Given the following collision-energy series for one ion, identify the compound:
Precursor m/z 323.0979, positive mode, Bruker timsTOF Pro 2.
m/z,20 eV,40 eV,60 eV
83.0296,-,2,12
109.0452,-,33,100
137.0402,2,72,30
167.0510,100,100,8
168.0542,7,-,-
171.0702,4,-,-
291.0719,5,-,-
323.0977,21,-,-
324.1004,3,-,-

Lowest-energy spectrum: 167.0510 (C9H8FO2+) on top. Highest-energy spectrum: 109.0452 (C7H6F+) on top.
{"adduct": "[M+H]+", "fragments": "167.0510 C9H8FO2+; 137.0402 C8H6FO+; 109.0452 C7H6F+", "formula": "C14H15FN4O2S", "smiles": "c1cc(F)cc(C(=O)OC)c1CSc1nnc(N)n1C1CC1", "name": "methyl 2-{[(5-amino-4-cyclopropyl-4H-1,2,4-triazol-3-yl)sulfanyl]methyl}-5-fluorobenzoate"}
